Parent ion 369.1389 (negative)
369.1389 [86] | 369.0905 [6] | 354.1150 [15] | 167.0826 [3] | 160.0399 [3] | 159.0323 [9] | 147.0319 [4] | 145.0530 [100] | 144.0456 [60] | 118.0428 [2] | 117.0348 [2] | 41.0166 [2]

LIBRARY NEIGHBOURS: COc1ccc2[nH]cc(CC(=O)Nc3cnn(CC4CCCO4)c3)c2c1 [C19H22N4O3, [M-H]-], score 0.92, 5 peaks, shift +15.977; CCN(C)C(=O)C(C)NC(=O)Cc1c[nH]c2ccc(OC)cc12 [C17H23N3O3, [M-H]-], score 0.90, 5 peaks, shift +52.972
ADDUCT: [M-H]-
CANDIDATE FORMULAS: C11H18N10O5 (0.0 ppm), C19H22N4O2S (-0.5 ppm), C14H22F4N4OS (+3.1 ppm), C16H20F6N2O (-4.9 ppm); 44 CHNOPSFCl formulas within 5 ppm
FORMULA: C19H22N4O2S
PRECURSOR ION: C19H21N4O2S-
RDBE: 11
NAME: 2-(5-methoxy-1H-indol-3-yl)-N-[1-(1,3-thiazol-2-yl)piperidin-4-yl]acetamide
SMILES: n1ccsc1N1CCC(NC(=O)Cc2c[nH]c3ccc(OC)cc23)CC1
INSTRUMENT: Orbitrap ID-X
COLLISION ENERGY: stepped or merged NCE 20/45/60
